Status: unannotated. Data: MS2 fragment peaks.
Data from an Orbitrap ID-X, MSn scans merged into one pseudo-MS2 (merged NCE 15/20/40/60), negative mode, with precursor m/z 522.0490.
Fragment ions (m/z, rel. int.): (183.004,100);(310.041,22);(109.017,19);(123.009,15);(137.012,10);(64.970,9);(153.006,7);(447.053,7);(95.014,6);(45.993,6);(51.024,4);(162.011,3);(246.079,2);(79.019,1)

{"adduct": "[M+HCOO]-", "formula": "C19H16ClN5O6S", "smiles": "O=[N+]([O-])c1ccc(S(=O)(=O)N2CCN(c3ccnc4cc(Cl)ccc34)CC2)c([N+](=O)[O-])c1", "name": "VR23"}
